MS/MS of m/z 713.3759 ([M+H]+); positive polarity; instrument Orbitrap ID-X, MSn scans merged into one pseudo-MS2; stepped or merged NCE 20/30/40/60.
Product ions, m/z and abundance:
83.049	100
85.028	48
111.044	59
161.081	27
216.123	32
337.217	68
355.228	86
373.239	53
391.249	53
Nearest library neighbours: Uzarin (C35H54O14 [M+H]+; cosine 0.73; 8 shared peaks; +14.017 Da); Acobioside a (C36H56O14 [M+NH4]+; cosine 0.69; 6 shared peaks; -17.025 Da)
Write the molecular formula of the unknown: C36H56O14
Give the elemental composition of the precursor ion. C36H57O14+
Class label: Lipids and lipid-like molecules > Steroids and steroid derivatives > Steroid lactones
Propose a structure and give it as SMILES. COC1C(O)C(C)OC(OC2C(CO)OC(OC3CC(O)C4(C)C(CCC5C4CCC4(C)C(C6=CC(=O)OC6)CCC54O)C3)C(O)C2O)C1O
